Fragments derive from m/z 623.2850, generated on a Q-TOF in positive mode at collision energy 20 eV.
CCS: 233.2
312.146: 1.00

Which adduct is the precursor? [2M+H]+
What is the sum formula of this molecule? C16H17N5O2
Degrees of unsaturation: 11
